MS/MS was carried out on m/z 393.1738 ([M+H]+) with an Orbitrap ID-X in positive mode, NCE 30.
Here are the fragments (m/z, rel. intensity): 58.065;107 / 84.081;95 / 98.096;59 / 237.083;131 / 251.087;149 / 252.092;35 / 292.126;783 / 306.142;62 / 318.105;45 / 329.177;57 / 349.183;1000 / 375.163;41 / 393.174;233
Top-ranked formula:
C19H22F2N4O3
Precursor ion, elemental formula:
C19H23F2N4O3+
Connectivity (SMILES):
CC1CN(c2c(F)c(N)c3c(=O)c(C(=O)O)cn(C4CC4)c3c2F)CC(C)N1
What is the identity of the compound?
sparfloxacin
